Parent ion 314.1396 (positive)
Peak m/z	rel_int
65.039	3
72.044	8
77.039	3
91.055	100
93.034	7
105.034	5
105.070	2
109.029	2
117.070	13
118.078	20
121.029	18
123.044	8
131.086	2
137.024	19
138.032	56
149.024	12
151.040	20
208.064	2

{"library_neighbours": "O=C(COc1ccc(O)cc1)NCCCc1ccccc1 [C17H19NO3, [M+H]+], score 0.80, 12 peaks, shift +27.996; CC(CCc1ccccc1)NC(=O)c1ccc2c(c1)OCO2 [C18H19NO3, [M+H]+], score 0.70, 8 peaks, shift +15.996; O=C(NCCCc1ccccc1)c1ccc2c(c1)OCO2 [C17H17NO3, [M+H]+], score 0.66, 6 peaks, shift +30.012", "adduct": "[M+H]+", "candidate_formulas": "C11H25ClN3O3P (+0.4 ppm), C11H19N7O2S (+0.7 ppm), C18H19NO4 (+2.9 ppm), C13H20ClN5O2 (+5.7 ppm); 35 CHNOPSFCl formulas within 10 ppm", "formula": "C18H19NO4", "precursor_ion": "C18H20NO4+", "fragments": "151.040 C8H7O3+, 118.078 C9H10+, 91.055 C7H7+", "diagnostic_ions": "91.055 = benzyl/tropylium", "groups": "amide; benzene ring", "smiles": "CC(CNC(=O)COc1ccc2c(c1)OCO2)c1ccccc1", "instrument": "Bruker timsTOF Pro 2", "collision_energy": "40 eV", "ccs": "176.9"}
